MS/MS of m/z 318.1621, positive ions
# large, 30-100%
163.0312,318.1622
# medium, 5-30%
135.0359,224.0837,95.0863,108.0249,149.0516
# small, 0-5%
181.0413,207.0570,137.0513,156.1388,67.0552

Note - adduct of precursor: [M+H]+
Formula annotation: C17H20FN3O2
Functional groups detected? amide; benzene ring; morpholine; imidazole; aryl fluoride
Tentative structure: O=C(c1cc2[nH]cnc2cc1F)N1CCOC2(CCCCC2)C1
Instrument: Bruker timsTOF Pro 2
Which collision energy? stepped 20/40/60 eV
Collision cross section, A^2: 174.9
